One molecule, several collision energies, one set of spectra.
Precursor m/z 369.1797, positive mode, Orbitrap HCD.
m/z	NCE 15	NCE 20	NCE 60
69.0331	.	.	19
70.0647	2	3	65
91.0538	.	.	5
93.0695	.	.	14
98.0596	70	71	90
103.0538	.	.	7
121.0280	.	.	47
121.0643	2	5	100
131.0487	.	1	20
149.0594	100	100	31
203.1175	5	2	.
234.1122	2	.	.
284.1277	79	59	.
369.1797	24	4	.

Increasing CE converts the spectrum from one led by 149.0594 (C9H9O2+) to one led by 121.0643 (C8H9O+).
The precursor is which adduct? [M+H]+. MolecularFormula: C21H24N2O4. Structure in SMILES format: CCOc1ccccc1C(=O)N(CN1CCCC1=O)c1ccccc1OC.
